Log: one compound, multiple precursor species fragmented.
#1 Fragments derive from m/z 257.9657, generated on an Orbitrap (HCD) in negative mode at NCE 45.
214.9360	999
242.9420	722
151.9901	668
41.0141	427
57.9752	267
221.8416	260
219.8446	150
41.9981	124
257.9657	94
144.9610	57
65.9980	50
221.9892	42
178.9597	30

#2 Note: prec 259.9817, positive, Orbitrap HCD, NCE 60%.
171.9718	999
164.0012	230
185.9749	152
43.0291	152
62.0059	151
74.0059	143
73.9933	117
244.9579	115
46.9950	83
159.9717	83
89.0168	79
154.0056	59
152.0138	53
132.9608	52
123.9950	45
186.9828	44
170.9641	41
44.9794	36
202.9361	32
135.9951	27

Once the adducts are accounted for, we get 258.9730 from 257.9657 as [M-H]-, 258.9744 from 259.9817 as [M+H]+.
FORMULA	C9H7Cl2N3S
FRAGMENTS	from the [M-H]- precursor, 242.9420 C8H3Cl2N3S-, 221.9892 C9H5ClN3S-, 144.9610 C6H3Cl2-
SMILES	CSc1n[nH]c(-c2ccc(Cl)cc2Cl)n1
